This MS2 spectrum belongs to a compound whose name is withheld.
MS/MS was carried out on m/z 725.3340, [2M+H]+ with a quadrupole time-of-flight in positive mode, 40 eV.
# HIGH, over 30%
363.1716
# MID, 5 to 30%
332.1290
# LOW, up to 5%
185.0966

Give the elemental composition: C22H22N2O3. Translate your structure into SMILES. CC(C(=O)Nc1ccc(C(=O)NC)cc1)c1ccc2cc(OC)ccc2c1.
